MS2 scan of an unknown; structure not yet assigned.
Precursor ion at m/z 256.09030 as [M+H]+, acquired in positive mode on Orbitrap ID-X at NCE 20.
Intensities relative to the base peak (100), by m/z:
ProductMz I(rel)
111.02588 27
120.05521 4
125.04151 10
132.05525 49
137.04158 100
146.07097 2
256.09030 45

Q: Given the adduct [M+H]+, what is the neutral mass? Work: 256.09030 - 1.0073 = 255.0830 Da.
5 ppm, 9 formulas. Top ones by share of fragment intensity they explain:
C14H13N3S 0.0 ppm, 100%
C8H12F3N3O3 -0.2 ppm, 0%
C11H11F2N3O2 +4.3 ppm, 29%
C11H14FN3OS -4.5 ppm, 100%
Parsimony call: C14H13N3S (0.0 ppm, RDBE 10) beats C11H14FN3OS, which covers the fragments equally but needs more heteroatom kinds.
Explained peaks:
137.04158 C8H9S+, loss of C6H5N3
132.05525 C7H6N3+, loss of C7H8S
125.04151 C7H9S+, loss of C7H5N3
120.05521 C6H6N3+, loss of C8H8S
111.02588 C6H7S+, loss of C8H7N3
Observed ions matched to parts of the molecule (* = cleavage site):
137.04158 *CCc1sccc1C(*)C
132.05525 *CN(*)c1ccc(C#N)cn1
125.04151 *Cc1sccc1C(*)C
120.05521 *N(*)c1ccc(C#N)cn1
Assigned: 6-{4-methyl-4H,5H,6H,7H-thieno[3,2-c]pyridin-5-yl}pyridine-3-carbonitrile / C14H13N3S / N1(c2ccc(C#N)cn2)CCc2sccc2C1C
